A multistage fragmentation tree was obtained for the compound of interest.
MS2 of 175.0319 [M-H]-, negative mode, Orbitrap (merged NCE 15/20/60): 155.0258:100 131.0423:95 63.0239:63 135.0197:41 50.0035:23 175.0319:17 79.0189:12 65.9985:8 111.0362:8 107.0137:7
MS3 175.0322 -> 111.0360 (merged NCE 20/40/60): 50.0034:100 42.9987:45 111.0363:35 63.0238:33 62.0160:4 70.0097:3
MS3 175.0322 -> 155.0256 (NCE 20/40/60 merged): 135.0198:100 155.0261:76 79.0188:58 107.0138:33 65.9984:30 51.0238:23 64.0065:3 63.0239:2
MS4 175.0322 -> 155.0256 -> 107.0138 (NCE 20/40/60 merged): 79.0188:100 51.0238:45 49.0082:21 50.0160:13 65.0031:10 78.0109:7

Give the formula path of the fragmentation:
C6H5F2N2O2- -(CHFO2)-> C5H4FN2-
C6H5F2N2O2- -(FH)-> C6H4FN2O2- -(FHN2)-> C6H3O2-
Suggest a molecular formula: C6H6F2N2O2
Which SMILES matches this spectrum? Cc1[nH]nc(C(F)F)c1C(=O)O
